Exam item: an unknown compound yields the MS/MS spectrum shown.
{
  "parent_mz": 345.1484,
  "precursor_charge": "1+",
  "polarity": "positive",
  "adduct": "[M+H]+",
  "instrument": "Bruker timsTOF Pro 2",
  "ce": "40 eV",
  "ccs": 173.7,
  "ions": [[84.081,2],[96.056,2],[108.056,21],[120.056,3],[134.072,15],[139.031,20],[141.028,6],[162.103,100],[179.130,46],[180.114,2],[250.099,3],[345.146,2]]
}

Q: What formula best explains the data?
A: C18H21ClN4O
Q: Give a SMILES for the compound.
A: C(=O)(Cc1cccc(C)c1Cl)NC1CCCN(c2cccnn2)C1
Q: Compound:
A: 2-(2-chloro-3-methylphenyl)-N-[1-(pyridazin-3-yl)piperidin-3-yl]acetamide
